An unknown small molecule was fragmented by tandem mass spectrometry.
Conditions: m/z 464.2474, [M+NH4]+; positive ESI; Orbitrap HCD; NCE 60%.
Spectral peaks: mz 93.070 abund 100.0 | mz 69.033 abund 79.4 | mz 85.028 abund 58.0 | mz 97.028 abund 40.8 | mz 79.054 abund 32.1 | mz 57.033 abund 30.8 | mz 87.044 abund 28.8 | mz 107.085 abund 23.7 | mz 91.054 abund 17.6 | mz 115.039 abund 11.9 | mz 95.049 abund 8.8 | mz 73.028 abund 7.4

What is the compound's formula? C21H34O10
Tentative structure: CC1(C)C2CC=C(COC3OC(COC4OCC(O)(CO)C4O)C(O)C(O)C3O)C1C2
